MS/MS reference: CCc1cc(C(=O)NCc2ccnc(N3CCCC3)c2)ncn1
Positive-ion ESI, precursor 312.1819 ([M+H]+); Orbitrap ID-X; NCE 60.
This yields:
70.0650 / 3
80.0494 / 2
106.0650 / 3
109.0759 / 13
132.0807 / 2
133.0759 / 14
134.0964 / 3
144.0807 / 3
161.1072 / 12
162.0661 / 16
176.1183 / 3
177.1261 / 8
202.0975 / 15
204.1131 / 100
294.1716 / 2
312.1820 / 3
